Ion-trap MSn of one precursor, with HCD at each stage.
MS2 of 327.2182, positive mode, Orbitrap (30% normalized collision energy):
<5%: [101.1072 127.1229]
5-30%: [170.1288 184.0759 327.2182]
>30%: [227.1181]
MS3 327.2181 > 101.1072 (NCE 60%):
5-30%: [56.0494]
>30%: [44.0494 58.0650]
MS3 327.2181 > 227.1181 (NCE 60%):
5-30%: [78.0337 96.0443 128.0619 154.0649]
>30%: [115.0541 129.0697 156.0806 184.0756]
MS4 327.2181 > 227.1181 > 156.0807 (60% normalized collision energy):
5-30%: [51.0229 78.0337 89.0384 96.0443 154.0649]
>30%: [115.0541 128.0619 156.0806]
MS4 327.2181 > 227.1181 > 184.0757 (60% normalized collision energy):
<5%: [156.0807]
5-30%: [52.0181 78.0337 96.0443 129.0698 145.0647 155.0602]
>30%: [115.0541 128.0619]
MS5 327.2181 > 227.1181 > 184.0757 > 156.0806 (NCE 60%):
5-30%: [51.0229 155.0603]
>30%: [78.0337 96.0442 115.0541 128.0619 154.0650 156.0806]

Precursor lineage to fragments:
C19H27N4O+ -(C14H14N2O)-> C5H13N2+
C19H27N4O+ -(C5H12N2)-> C14H15N2O+ -(C3H5NO)-> C11H10N+
C19H27N4O+ -(C5H12N2)-> C14H15N2O+ -(C2H5N)-> C12H10NO+ -(CO)-> C11H10N+
adduct: [M+H]+
formula: C19H26N4O
name: 1-METHYL-N-[2-(4-METHYLPIPERAZIN-1-YL)ETHYL]-4-PHENYL-1H-PYRROLE-2-CARBOXAMIDE
smiles: CN1CCN(CCNC(=O)c2cc(-c3ccccc3)cn2C)CC1
